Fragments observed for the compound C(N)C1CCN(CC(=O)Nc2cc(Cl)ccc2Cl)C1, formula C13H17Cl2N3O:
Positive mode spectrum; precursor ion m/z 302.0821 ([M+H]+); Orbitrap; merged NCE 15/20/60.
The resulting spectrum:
Ion m/z | 70.0650 | 84.0807 | 96.0807 | 113.1073 | 173.9874 | 302.0826
rel_int | 647 | 395 | 152 | 345 | 44 | 1000
ion | C4H8N+ | C5H10N+ | C6H10N+ | C6H13N2+ | C7H6Cl2N+ | C13H18Cl2N3O+
